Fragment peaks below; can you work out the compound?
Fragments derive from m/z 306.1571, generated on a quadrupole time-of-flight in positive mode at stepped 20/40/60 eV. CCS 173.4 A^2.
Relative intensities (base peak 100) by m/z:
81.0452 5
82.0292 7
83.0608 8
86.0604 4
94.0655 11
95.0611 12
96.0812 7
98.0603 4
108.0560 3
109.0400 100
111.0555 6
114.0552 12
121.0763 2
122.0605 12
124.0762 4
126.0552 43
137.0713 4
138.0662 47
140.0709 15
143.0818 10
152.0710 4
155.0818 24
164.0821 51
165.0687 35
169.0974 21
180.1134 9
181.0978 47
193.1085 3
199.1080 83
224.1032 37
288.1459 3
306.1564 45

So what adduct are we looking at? [M+H]+
MolecularFormula: C14H19N5O3
Connectivity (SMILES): CNC(=O)C1CC(=O)N(C2CN(C(=O)c3ccnn3C)C2)C1
